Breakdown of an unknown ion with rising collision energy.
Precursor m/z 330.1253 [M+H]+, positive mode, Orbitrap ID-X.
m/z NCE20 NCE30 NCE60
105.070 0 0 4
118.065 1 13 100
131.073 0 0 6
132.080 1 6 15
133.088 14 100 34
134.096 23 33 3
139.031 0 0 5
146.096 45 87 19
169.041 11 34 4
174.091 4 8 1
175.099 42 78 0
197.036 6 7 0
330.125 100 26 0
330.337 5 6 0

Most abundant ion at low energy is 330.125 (C19H21ClNO2+); at high energy it is 118.065 (C8H8N+).
fragments	175.099 C11H13NO+; 169.041 C9H10ClO+; 146.096 C10H12N+; 134.096 C9H12N+; 133.088 C9H11N+; 132.080 C9H10N+; 118.065 C8H8N+
formula	C19H20ClNO2
smiles	Cc1cc(OCC(=O)N2c3ccccc3CC2C)cc(C)c1Cl
